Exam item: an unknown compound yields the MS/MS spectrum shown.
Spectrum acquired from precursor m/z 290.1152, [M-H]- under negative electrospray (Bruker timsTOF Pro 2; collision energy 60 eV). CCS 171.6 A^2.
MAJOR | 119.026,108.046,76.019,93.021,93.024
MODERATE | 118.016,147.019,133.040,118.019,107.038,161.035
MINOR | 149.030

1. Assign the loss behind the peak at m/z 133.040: C7H11NO3
2. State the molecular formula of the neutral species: C14H17N3O4
3. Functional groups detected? amide, imide, methoxy, pyridine
4. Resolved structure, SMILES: COc1ccc(C(=O)NC2CC(=O)N(C(C)C)C2=O)cn1
